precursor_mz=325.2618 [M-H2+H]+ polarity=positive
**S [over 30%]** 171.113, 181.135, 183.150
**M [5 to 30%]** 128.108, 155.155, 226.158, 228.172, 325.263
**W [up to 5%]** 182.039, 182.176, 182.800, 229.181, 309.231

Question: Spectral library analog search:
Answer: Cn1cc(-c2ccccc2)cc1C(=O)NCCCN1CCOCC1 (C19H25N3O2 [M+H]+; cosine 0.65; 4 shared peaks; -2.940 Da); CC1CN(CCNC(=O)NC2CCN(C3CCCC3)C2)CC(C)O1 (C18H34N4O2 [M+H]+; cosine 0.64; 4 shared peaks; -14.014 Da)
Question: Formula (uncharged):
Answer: C17H34N4O2
Question: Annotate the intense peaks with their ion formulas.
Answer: 309.231 C16H29N4O2+, 228.172 C11H22N3O2+, 183.150 C10H19N2O+, 181.135 C10H17N2O+, 171.113 C8H15N2O2+, 155.155 C9H19N2+, 128.108 C7H14NO+
Question: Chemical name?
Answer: 3-[1-(azepan-1-yl)propan-2-yl]-1-[2-(1,4-oxazepan-4-yl)ethyl]urea
Question: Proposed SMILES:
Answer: C1COCCN(CCNC(=O)NC(C)CN2CCCCCC2)C1
Question: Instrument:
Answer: Bruker timsTOF Pro 2
Question: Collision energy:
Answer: 20 eV
Question: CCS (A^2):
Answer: 176.6
